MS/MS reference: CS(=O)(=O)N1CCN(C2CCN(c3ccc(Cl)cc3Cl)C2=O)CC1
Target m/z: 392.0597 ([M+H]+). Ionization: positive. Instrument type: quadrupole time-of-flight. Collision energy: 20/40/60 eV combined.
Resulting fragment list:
392.061|1000 [C15H20Cl2N3O3S+] 173.988|538 191.086|469 271.041|108 [C12H13Cl2N2O+] 227.999|100 257.025|65 [C11H11Cl2N2O+] 229.006|52
Ion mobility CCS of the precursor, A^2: 189.7
